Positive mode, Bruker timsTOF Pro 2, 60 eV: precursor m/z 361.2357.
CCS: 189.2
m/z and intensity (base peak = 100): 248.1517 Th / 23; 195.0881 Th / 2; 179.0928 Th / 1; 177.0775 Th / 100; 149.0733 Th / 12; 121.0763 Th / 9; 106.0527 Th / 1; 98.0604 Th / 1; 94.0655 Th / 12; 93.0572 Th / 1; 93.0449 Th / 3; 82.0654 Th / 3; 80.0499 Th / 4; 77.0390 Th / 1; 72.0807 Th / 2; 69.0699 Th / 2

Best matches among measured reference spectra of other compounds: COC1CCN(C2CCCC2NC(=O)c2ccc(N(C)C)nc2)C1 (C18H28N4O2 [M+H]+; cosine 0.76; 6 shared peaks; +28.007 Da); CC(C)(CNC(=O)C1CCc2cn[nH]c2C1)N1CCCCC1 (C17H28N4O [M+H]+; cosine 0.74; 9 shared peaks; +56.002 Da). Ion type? [M+H]+. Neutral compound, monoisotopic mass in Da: 360.2274. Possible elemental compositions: C15H29FN6O3 (-0.3 ppm), C18H28N6O2 (+2.9 ppm), C13H26F2N10 (-7.1 ppm), C26H29F (+8.6 ppm), C16H27F3N6 (+9.7 ppm); 28 CHNOPSFCl formulas within 10 ppm. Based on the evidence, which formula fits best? C18H28N6O2. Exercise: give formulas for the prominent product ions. 248.1517 C12H18N5O+, 177.0775 C8H9N4O+, 94.0655 C6H8N+. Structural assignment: C1CCN(C(=O)c2nnc(N3CCC(C)(C(N)=O)C3)n2CCC2CC2)C1.
